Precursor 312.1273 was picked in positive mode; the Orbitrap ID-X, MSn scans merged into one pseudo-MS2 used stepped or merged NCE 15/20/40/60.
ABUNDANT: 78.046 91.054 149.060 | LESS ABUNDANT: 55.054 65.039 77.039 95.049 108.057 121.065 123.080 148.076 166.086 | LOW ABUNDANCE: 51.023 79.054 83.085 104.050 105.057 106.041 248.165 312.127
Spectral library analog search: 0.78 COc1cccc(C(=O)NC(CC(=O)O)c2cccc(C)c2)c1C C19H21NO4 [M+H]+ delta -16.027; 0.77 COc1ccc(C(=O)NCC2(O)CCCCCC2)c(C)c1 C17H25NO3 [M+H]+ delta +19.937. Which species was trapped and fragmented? [M+H]+. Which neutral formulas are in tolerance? C12H22FNO5S (-0.8 ppm), C13H15F2N5O2 (+2.1 ppm), C15H21NO4S (+2.9 ppm), C13H23F2NOS2 (+3.6 ppm), C8H16ClF2N9 (+4.8 ppm); 16 CHNOPSFCl formulas within 5 ppm. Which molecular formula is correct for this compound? C15H21NO4S. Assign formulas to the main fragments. 149.060 C9H9O2+, 91.054 C7H7+, 78.046 C6H6+. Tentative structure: COc1ccc(C(=O)NS(=O)(=O)C2CCCCC2)c(C)c1.
